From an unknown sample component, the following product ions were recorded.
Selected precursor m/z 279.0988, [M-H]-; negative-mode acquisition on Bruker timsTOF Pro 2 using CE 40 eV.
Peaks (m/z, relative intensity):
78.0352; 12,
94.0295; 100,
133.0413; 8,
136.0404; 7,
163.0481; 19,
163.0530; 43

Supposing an [M-H]- ion, M works out to 279.0988 + 1.0073 = 280.1061 Da.
25 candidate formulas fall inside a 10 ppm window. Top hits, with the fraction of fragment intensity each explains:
C9H12F4N6 +0.4 ppm, 96%
C13H16N2O5 +0.6 ppm, 100%
C11H13FN6O2 -8.3 ppm, 100%
C11H15F3N2O3 +9.3 ppm, 96%
Rather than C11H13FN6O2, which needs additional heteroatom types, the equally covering C13H16N2O5 is selected (+0.6 ppm, RDBE 7).
The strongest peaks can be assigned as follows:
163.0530 C8H7N2O2-, loss of C5H8O3
136.0404 C7H6NO2-, loss of C6H9NO3
133.0413 C7H5N2O-, loss of C6H10O4
94.0295 C5H4NO-, loss of C8H11NO4
78.0352 C5H4N-, loss of C8H11NO5
Substructures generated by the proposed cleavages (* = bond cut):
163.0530 *N(*)C(=O)c1ncccc1OCC
136.0404 *COc1cccnc1C(*)=O
94.0295 *Oc1cccnc1*
78.0352 *c1cccnc1*
The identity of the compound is C(C)Oc1cccnc1C(=O)N1CCOC(C(=O)O)C1, formula C13H16N2O5.
